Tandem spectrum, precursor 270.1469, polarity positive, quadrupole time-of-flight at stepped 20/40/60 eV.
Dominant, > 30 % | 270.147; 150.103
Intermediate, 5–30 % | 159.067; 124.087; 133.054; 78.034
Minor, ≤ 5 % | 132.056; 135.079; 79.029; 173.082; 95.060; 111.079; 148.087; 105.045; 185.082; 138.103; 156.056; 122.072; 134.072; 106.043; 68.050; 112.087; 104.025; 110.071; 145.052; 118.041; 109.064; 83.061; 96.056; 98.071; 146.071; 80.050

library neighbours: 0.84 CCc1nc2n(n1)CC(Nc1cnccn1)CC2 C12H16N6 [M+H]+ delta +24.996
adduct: [M+H]+
formula: C13H15N7
fragments: 173.082 C9H9N4+, 159.067 C8H7N4+, 150.103 C8H12N3+, 135.079 C7H9N3+, 132.056 C7H6N3+, 124.087 C6H10N3+, 95.060 C5H7N2+, 79.029 C4H3N2+
rdbe: 10
smiles: n1c(CC)nn2c1CCC(Nc1nccnc1C#N)C2
name: 3-({2-ethyl-5H,6H,7H,8H-[1,2,4]triazolo[1,5-a]pyridin-6-yl}amino)pyrazine-2-carbonitrile
